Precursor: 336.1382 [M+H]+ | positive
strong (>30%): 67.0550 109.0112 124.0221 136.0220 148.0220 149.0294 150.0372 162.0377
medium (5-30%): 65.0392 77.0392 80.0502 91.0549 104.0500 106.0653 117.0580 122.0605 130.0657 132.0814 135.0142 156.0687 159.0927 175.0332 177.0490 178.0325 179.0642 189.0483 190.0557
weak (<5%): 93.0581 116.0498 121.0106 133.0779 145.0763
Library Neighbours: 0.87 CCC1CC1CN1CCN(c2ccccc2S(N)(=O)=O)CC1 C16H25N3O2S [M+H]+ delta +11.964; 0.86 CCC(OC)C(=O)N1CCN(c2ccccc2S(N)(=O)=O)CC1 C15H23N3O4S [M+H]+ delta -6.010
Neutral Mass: 335.1304
Candidate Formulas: C16H21N3O3S (+1.7 ppm), C13H22FN3O4S (-1.7 ppm), C14H26NO4PS (-3.3 ppm), C10H23F2N3O5S (-5.1 ppm), C15H24Cl2FN3 (-6.6 ppm); 59 CHNOPSFCl formulas within 10 ppm
Formula: C16H21N3O3S
Fragments: 162.0377 C9H8NS+, 136.0220 C7H6NS+, 67.0550 C5H7+
Smiles: NS(=O)(=O)c1ccccc1N1CCN(C(=O)C2CC=CC2)CC1
Name: 2-[4-(cyclopent-3-ene-1-carbonyl)piperazin-1-yl]benzene-1-sulfonamide
Instrument: Bruker timsTOF Pro 2
Collision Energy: 60 eV
Ccs: 179.6
